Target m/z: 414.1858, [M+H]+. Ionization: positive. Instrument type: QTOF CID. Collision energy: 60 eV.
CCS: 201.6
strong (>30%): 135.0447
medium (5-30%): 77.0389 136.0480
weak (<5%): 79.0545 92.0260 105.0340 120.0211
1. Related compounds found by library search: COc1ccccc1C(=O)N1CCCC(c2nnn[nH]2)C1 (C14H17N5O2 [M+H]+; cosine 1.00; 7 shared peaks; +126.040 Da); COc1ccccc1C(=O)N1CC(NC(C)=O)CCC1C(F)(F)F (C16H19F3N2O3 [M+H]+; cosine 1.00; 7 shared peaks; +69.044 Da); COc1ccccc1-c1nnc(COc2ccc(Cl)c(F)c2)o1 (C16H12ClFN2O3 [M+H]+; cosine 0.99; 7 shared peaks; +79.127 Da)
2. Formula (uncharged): C22H27N3O3S
3. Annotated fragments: 135.0447 C8H7O2+; 77.0389 C6H5+
4. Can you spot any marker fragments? 135.0447 = methylenedioxybenzyl or methoxybenzoyl; 77.0389 = phenyl
5. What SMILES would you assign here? COc1ccccc1C(=O)N1C(C(=O)Nc2nc(C)c(C)s2)CC2CCCCC21
